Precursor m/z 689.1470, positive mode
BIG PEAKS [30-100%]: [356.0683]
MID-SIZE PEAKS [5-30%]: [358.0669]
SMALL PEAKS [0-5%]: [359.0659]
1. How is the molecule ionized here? [2M+Na]+
2. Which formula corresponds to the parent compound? C15H15N3O4S
3. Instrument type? Bruker timsTOF Pro 2
4. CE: stepped 20/40/60 eV
5. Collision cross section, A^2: 241.9
